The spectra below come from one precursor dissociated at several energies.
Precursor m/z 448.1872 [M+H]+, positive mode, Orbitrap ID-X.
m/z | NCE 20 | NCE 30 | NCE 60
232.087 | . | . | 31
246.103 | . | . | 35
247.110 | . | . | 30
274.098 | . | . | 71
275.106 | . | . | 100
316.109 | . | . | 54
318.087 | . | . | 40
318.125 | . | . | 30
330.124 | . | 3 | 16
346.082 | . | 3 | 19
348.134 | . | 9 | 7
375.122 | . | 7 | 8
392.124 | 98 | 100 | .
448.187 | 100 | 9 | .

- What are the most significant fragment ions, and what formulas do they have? 392.124 C21H18N3O5+; 346.082 C19H12N3O4+; 330.124 C20H16N3O2+; 318.125 C19H16N3O2+; 318.087 C18H12N3O3+; 316.109 C19H14N3O2+; 274.098 C17H12N3O+; 246.103 C16H12N3+
- What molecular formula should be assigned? C25H25N3O5
- What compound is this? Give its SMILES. c12cc3n(c(=O)c1COC(=O)C2(O)CC)Cc1c-3nc2ccccc2c1C=NOC(C)(C)C
- Substance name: Gimatecan
